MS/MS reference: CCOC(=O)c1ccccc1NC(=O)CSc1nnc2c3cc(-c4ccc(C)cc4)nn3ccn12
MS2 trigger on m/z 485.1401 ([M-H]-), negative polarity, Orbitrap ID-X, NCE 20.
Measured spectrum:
large, > 30 %	320.0602 [C16H10N5OS-], 280.0652 [C14H10N5S-], 149.0058
medium, 5–30 %	485.1385 [C25H21N6O3S-], 439.0981 [C23H15N6O2S-], 263.1040, 236.0374
